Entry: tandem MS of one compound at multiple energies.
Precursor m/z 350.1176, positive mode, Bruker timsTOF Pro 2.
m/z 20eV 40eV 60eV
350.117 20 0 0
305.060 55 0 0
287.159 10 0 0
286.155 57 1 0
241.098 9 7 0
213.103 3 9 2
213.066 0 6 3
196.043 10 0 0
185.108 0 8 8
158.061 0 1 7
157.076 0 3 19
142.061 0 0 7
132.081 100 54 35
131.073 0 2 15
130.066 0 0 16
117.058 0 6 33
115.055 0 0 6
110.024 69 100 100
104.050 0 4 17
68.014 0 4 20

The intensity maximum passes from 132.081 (C9H10N+) at low energy to 110.024 (C5H4NO2+) at high energy.
Determine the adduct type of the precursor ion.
[M+H]+
Assigned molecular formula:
C16H19N3O4S
Can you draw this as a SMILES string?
c1(C)ocnc1C(=O)N1CCCc2ccc(S(=O)(=O)N(C)C)cc21
